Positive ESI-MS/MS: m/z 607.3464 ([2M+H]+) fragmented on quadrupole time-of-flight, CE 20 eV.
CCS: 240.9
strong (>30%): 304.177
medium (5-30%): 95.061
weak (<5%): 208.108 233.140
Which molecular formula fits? C15H21N5O2
Candidate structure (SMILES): c1nn(C)cc1CN(CC)C(=O)c1nn2c(c1C)OCCC2
